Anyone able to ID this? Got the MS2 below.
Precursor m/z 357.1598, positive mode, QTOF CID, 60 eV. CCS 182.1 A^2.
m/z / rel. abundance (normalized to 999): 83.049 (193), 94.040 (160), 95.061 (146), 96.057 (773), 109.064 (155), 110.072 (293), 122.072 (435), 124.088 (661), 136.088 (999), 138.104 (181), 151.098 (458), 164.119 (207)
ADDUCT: [M+H]+
FORMULA: C15H24N4O4S
SMILES: CCn1nccc1N1CCCC(NS(=O)(=O)CC2CCOC2)C1=O
